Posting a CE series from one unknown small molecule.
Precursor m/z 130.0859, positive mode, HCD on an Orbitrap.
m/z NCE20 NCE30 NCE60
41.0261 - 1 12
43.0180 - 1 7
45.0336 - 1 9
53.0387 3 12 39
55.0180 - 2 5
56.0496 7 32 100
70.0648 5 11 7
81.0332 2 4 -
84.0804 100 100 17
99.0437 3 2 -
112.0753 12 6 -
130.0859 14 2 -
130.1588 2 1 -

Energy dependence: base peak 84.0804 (C5H10N+) at low CE -> 56.0496 (C3H6N+) at high CE.
adduct	[M+H]+
fragments	112.0753 C6H10NO+; 84.0804 C5H10N+; 70.0648 C4H8N+; 56.0496 C3H6N+; 53.0387 C4H5+; 41.0261 C2H3N+
formula	C6H11NO2
smiles	CNC1(C(=O)O)CCC1
